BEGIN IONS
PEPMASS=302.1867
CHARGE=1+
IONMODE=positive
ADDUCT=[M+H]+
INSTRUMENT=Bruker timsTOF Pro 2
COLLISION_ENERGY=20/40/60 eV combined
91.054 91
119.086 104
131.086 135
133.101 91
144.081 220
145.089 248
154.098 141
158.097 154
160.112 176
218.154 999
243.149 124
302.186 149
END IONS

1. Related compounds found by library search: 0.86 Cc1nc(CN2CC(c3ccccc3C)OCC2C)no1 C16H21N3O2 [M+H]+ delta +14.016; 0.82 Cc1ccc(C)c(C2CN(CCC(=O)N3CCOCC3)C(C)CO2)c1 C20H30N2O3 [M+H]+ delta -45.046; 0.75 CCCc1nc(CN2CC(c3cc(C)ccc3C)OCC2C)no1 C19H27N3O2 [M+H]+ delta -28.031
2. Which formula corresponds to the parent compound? C17H23N3O2
3. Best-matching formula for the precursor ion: C17H24N3O2+
4. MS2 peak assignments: 218.154 C14H20NO+; 160.112 C11H14N+; 158.097 C11H12N+; 145.089 C10H11N+; 144.081 C10H10N+
5. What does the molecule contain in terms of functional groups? tertiary amine; benzene ring; morpholine
6. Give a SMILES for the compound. Cc1ccc(C)c(C2CN(Cc3nnc(C)o3)C(C)CO2)c1
